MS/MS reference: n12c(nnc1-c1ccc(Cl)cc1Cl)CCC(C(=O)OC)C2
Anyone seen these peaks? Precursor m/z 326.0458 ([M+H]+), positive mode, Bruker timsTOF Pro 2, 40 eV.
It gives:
strong (>30%): 266.026 326.047
medium (5-30%): 95.061 171.972 225.994 240.010 252.010 294.020
weak (<5%): 78.034 251.002 264.010
CCS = 169.6
